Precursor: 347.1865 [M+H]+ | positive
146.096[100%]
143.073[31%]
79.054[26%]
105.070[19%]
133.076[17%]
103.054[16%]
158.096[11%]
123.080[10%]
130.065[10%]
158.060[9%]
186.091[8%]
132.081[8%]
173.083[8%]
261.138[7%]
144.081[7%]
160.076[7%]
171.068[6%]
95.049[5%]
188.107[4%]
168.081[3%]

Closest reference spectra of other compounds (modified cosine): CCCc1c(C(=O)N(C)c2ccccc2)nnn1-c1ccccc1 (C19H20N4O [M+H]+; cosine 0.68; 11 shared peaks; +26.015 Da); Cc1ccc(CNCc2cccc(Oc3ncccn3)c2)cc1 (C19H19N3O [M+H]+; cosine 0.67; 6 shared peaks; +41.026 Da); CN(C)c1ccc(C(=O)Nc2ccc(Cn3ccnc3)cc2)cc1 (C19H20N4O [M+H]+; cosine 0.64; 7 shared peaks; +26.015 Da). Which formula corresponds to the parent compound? C21H22N4O. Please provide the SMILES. CCc1ccc(-n2nnc(C(=O)N3CCCc4ccccc43)c2C)cc1. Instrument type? Orbitrap ID-X. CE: 60% (normalized).
